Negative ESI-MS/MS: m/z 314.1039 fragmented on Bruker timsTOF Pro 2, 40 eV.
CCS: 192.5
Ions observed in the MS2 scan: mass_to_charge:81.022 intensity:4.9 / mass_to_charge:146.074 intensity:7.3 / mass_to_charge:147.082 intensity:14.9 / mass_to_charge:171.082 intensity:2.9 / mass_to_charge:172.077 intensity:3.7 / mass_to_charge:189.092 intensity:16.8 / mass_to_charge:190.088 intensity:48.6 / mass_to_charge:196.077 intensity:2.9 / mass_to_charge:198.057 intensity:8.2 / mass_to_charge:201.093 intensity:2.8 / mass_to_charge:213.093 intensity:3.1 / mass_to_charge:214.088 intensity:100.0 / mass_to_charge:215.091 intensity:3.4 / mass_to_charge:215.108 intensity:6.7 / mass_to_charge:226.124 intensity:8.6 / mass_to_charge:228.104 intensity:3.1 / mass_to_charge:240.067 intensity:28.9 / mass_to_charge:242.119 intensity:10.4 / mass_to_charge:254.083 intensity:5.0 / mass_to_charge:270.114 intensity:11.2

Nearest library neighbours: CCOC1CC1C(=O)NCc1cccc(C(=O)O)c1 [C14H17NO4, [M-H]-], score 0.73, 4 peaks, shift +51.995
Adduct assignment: [M-H]-
Monoisotopic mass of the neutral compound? 315.1107
Which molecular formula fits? C17H17NO5
Assign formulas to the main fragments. 240.067 C14H10NO3-, 214.088 C13H12NO2-, 190.088 C11H12NO2-, 189.092 C12H13O2-, 147.082 C10H11O-
Annotation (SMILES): o1c(CNC(=O)c2ccc3c(c2)OC(C)(C)C3)ccc1C(=O)O
